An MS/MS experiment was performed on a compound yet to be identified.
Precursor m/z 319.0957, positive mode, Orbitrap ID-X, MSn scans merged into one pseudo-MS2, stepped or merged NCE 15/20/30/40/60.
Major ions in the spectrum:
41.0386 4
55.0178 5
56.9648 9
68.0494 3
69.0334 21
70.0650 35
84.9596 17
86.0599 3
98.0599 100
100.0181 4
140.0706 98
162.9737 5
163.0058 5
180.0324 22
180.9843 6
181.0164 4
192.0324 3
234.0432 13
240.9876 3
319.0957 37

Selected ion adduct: [M+H]+
Suggest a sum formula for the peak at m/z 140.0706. C7H10NO2+
What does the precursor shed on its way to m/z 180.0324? C7H9NO2
Deduce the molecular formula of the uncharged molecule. C15H15ClN4O2
IHD? 10
Compound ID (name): N-(6-chloro-1,8-naphthyridin-2-yl)-3-(2-oxopyrrolidin-1-yl)propanamide
Predicted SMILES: O=C(CCN1CCCC1=O)Nc1ccc2cc(Cl)cnc2n1
